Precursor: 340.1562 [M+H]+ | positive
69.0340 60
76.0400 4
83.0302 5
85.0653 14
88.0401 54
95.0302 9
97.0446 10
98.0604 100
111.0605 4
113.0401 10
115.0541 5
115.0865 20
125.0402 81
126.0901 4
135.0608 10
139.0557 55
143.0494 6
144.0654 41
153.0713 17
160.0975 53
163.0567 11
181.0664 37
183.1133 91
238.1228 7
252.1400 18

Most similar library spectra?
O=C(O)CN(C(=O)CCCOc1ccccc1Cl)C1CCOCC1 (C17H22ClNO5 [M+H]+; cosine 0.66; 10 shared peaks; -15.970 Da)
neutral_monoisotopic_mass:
339.1482
Formula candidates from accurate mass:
C17H22FNO5 (+2.1 ppm), C20H22ClN3 (-3.8 ppm), C12H22F5NO4 (+6.0 ppm), C14H22N5O3P (+8.5 ppm); 44 CHNOPSFCl formulas within 10 ppm
Elemental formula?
C17H22FNO5
Substructures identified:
carboxylic acid, amide, benzene ring, aryl fluoride
Canonical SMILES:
C(C(=O)O)N(C(=O)CCCOc1ccccc1F)C1CCOCC1
Which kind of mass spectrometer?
Bruker timsTOF Pro 2
Which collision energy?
40 eV
CCS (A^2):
180.2
